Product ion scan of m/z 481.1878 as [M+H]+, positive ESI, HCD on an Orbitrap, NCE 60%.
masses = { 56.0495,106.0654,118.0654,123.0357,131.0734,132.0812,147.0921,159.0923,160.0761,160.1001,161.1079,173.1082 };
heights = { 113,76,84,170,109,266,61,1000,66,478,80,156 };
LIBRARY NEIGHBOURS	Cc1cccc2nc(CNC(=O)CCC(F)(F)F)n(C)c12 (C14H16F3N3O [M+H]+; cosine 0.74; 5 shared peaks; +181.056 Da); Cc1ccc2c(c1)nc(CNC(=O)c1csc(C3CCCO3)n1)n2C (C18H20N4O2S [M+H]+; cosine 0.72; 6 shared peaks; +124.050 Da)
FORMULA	C25H25FN4O5
FRAGMENTS	160.1001 C10H12N2+; 160.0761 C10H10NO+; 147.0921 C9H11N2+; 132.0812 C9H10N+; 118.0654 C8H8N+; 106.0654 C7H8N+; 56.0495 C3H6N+
SMILES	CCOC(=O)c1nn(-c2ccc(F)cc2)c(=O)cc1OCC(=O)N1CCN(c2ccccc2)CC1
